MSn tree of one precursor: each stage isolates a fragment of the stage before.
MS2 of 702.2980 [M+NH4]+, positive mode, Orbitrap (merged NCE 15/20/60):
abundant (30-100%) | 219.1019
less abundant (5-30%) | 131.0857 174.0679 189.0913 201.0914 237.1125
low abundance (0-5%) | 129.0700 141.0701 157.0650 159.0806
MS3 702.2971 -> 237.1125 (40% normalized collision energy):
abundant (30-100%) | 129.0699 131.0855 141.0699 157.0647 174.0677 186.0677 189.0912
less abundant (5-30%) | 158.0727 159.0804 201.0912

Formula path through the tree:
C32H48NO16+ -(C19H31NO12)-> C13H17O4+
{"formula": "C32H44O16", "class": "Lignan glycosides", "smiles": "OCC1OC(Oc2ccc(CC3COC(c4ccc(OC5OC(CO)C(O)C(O)C5O)c(OC)c4)C3CO)cc2OC)C(O)C(O)C1O", "name": "Clemastanin B"}
